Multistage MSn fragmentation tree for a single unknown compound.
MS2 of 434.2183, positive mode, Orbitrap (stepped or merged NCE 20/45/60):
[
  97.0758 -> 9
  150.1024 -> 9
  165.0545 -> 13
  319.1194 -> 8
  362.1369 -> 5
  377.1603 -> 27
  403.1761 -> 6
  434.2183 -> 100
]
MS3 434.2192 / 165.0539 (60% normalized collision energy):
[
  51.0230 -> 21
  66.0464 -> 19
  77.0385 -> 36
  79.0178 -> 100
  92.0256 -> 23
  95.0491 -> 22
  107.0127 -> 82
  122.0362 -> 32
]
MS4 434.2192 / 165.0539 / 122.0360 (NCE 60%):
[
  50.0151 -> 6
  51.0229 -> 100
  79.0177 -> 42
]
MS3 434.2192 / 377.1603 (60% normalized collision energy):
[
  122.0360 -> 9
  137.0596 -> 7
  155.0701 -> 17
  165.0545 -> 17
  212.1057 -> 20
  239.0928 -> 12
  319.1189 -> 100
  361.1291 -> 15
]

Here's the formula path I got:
C24H28N5O3+, minus C15H19N5 gives C9H9O3+, minus C2H3O gives C7H6O2+
C24H28N5O3+, minus C3H7N gives C21H21N4O3+
{"adduct": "[M+H]+", "formula": "C24H27N5O3", "smiles": "COc1cc(OC)cc(C(=O)Nc2ccc(-c3ccc(N4CCN(C)CC4)nn3)cc2)c1"}
